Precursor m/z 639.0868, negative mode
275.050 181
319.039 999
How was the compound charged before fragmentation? [2M-H]-. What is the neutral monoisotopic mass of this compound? 320.0467. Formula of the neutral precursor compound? C14H12N2O5S. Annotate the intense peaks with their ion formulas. 319.039 C14H11N2O5S-; 275.050 C13H11N2O3S-. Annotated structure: O=C(NCc1nc(C(=O)O)cs1)c1ccc2c(c1)OCCO2. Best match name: 2-{[(2,3-dihydro-1,4-benzodioxin-6-yl)formamido]methyl}-1,3-thiazole-4-carboxylic acid. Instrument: Bruker timsTOF Pro 2. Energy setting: 20 eV. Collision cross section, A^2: 234.7.
